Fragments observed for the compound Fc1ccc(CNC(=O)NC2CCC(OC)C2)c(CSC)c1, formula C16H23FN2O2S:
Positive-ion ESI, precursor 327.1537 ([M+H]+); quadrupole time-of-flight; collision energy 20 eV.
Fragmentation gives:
strong (>30%): 169.049
medium (5-30%): 116.108 123.061 186.075 327.154
Ion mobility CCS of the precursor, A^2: 173.7
